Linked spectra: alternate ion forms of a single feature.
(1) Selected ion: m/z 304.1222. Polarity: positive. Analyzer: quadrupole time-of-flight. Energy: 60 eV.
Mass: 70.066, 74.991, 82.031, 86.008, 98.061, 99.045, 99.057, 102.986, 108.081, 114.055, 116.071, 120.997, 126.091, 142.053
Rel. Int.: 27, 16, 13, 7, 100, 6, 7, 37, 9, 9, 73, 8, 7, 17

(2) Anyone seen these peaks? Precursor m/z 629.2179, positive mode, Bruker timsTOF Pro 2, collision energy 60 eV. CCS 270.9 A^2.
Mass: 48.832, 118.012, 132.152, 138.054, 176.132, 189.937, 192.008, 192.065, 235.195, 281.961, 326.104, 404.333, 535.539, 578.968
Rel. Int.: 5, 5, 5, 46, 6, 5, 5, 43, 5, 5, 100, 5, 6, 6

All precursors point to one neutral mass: 303.1149 from 304.1222 as [M+H]+; 303.1143 from 629.2179 as [2M+Na]+.
FORMULA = C13H21NO5S
FRAGMENTS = from the [M+H]+ precursor, 116.071 C5H10NO2+; 102.986 C3H3O2S+; 98.061 C5H8NO+; 74.991 C2H3OS+; 70.066 C4H8N+
SMILES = O=C(O)C1CCN(C(=O)CCS(=O)(=O)C2CCCC2)C1
